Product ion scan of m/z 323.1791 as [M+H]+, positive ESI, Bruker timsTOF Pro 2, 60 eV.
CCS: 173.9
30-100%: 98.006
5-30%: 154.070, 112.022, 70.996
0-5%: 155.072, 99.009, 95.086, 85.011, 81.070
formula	C17H26N2O2S
smiles	CC(C)(C)c1nc(CN2C(C(=O)O)CC3CCCCC32)cs1
